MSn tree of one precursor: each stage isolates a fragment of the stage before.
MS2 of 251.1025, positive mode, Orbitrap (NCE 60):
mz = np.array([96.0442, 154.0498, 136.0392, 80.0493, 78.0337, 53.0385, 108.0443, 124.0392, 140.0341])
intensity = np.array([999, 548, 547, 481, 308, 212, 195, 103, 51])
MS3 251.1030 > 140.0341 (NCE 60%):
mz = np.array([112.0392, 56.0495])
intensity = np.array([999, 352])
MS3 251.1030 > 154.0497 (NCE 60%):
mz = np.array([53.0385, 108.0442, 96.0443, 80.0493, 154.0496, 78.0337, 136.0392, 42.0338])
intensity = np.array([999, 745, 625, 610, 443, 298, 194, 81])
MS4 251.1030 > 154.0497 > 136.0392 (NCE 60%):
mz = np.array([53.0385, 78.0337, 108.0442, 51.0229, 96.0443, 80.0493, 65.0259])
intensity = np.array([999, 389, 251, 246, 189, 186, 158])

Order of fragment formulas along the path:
C12H15N2O4+ -(C6H9NO)-> C6H6NO3+
Which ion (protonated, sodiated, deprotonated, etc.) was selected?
[M+H]+
Formula:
C12H14N2O4
Assigned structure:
n1cccc(C(=O)N2CCC(C(=O)O)C2)c1OC
